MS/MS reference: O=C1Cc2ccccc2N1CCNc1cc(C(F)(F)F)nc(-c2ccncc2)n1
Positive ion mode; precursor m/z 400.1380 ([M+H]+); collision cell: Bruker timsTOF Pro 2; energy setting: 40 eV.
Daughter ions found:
High, > 30 %: m/z 132.0820, 160.0766 [C10H10NO+], 241.0706 [C10H8F3N4+], 267.0861 [C12H10F3N4+], 400.1391 [C20H17F3N5O+]
Mid, 5–30 %: m/z 225.0514, 254.0776, 382.1281 [C20H15F3N5+]
Ion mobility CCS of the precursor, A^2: 194.2
